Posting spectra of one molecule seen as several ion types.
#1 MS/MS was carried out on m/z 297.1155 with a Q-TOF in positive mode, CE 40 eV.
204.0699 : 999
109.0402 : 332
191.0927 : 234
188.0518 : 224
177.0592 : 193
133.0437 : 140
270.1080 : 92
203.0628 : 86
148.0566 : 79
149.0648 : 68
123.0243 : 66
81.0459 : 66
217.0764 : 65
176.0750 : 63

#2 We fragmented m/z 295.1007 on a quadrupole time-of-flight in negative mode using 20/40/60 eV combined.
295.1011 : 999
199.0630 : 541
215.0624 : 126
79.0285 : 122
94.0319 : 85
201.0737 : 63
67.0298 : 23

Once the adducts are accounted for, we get 296.1082 from 297.1155 as [M+H]+, 296.1080 from 295.1007 as [M-H]-.
Formula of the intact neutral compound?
C16H13FN4O
MS2 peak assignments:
from the [M+H]+ precursor, 204.0699 C11H9FN2O+, 203.0628 C11H8FN2O+, 188.0518 C11H7FNO+, 176.0750 C10H9FN2+, 109.0402 C5H5N2O+
Proposed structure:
Fc1ccc(Oc2ccc(NCc3cncnc3)nc2)cc1
